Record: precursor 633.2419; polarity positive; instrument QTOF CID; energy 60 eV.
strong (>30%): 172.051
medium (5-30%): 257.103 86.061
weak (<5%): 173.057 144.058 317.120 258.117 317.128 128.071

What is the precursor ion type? [2M+H]+
From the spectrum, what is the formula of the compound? C15H16N4O4
Precursor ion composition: C30H33N8O8+
What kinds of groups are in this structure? carboxylic acid; amide; benzene ring; morpholine
SMILES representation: O=C(O)CC1CN(C(=O)c2cccc(-n3cncn3)c2)CCO1
